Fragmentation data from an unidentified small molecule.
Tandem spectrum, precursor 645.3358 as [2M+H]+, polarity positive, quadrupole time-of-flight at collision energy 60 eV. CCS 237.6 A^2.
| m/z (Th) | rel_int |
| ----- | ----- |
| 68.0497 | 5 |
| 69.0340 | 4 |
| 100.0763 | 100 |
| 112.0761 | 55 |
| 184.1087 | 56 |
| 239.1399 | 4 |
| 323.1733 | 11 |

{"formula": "C15H22N4O4", "smiles": "COC1CC(c2nc(C)no2)N(C(=O)C2CC(C)CC(=O)N2)C1"}
